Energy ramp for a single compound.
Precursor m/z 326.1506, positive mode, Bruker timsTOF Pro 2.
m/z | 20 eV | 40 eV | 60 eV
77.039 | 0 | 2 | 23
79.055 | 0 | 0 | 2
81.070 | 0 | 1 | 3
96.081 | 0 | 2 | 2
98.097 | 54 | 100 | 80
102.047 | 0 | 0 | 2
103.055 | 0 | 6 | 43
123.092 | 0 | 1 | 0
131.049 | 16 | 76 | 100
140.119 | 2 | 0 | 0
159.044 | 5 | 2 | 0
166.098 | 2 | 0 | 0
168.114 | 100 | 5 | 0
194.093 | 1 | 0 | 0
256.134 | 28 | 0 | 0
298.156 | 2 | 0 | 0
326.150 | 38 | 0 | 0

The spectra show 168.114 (C8H14N3O+) as the strongest signal at low energy, with 131.049 (C9H7O+) taking its place at high energy.
Precursor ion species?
[M+H]+
Anyone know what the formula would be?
C18H19N3O3
Proper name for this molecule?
2-(1-benzofuran-3-yl)-1-[2-(1,2,4-oxadiazol-3-yl)azepan-1-yl]ethan-1-one
Structure, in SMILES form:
O=C(Cc1coc2ccccc12)N1CCCCCC1c1ncon1
